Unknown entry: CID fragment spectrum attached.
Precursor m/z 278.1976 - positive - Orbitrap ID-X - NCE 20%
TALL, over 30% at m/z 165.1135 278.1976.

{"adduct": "[M+H]+", "formula": "C14H23N5O", "smiles": "O=C(CN1CCC(c2ncn[nH]2)CC1)N1CCCCC1"}
